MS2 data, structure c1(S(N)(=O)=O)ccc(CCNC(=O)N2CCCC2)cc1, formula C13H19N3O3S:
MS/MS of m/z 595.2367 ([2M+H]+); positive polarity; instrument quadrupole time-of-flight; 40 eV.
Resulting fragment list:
strong (above 30% of base peak):
298.1218 [C13H20N3O3S+]
medium (5-30%):
233.1266 72.0809 [C4H10N+]
weak (below 5%):
98.0601 [C5H8NO+] 70.0650 [C4H8N+]
